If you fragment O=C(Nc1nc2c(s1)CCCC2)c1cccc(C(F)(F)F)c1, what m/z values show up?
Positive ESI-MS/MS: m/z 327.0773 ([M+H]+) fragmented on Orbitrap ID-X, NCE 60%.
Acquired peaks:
173.021 100 C8H4F3O+; 145.025 20 C7H4F3+; 309.067 14 C15H12F3N2S+; 79.054 6 C6H7+; 163.036 4; 156.047 3
